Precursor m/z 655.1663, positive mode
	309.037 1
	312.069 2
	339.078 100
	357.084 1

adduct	[2M+Na]+
formula	C16H16N2O3S
instrument	Bruker timsTOF Pro 2
collision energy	stepped 20/40/60 eV
ccs	205.0
